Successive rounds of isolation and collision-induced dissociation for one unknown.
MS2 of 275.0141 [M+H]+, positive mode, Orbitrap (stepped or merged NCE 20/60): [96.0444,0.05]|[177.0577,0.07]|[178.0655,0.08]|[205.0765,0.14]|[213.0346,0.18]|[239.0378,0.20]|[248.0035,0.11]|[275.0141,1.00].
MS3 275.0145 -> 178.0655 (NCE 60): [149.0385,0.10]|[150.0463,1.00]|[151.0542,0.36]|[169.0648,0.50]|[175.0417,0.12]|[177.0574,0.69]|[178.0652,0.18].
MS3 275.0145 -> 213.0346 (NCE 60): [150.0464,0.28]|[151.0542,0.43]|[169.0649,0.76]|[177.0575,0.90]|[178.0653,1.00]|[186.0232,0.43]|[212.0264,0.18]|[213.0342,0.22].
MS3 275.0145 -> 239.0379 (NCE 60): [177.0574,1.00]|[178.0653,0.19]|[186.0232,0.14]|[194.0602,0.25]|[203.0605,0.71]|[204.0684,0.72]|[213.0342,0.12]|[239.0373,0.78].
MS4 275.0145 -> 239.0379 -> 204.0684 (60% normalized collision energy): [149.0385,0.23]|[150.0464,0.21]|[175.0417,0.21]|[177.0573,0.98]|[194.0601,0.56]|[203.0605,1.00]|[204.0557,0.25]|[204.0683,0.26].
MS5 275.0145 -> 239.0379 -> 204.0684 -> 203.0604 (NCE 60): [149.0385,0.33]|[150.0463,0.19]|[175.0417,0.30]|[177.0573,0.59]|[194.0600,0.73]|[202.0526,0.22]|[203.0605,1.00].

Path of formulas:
C14H9Cl2N2+ -(CHCl2N)-> C13H8N+
C14H9Cl2N2+ -(CHClN)-> C13H8ClN+
C14H9Cl2N2+ -(ClH)-> C14H8ClN2+ -(Cl)-> C14H8N2+ -(H)-> C14H7N2+
- Give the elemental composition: C14H8Cl2N2
- Class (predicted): Benzene and substituted derivatives / Halobenzenes
- Annotation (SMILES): N#CC(=Cc1cc(Cl)cc(Cl)c1)c1cccnc1
